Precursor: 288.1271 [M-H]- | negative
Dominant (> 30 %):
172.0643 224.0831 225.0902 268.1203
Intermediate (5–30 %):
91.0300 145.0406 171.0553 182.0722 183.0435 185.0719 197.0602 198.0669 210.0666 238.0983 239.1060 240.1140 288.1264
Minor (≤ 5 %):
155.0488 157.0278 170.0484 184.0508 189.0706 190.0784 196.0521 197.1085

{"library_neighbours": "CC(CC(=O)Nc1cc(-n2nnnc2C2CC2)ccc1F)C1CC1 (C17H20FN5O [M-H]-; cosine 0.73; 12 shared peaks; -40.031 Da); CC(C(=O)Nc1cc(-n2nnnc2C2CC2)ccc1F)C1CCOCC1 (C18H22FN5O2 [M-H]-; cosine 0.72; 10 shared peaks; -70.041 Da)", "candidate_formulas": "C14H16FN5O (+1.7 ppm), C12H21FN3O2P (-4.0 ppm), C17H15N5 (+5.6 ppm), C14H19N5S (-6.0 ppm), C10H22ClF2N3O2 (-8.6 ppm); 22 CHNOPSFCl formulas within 10 ppm", "formula": "C14H16FN5O", "smiles": "CC(C)C(=O)Nc1cc(-n2nnnc2C2CC2)ccc1F", "name": "N-[5-(5-cyclopropyl-1H-1,2,3,4-tetrazol-1-yl)-2-fluorophenyl]-2-methylpropanamide", "instrument": "Bruker timsTOF Pro 2", "collision_energy": "stepped 20/40/60 eV"}
